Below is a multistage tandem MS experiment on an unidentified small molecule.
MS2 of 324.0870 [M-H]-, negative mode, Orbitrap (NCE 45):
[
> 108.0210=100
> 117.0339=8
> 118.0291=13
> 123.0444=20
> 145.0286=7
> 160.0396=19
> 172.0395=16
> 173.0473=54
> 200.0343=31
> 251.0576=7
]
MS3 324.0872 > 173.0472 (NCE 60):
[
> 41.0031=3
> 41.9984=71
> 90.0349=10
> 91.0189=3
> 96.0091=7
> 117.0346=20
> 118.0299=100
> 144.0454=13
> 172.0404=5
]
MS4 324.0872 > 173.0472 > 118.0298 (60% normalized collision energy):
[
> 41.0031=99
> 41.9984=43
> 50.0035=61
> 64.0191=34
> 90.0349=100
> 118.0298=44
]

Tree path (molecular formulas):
C18H14NO5- -(C8H7O3)-> C10H7NO2- -(C3H3O)-> C7H4NO-
Neutral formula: C18H15NO5. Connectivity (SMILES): COc1ccc(OCC(=O)Nc2cc(=O)oc3ccccc23)cc1. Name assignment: 2-(4-methoxyphenoxy)-N-(2-oxo-2H-chromen-4-yl)acetamide.
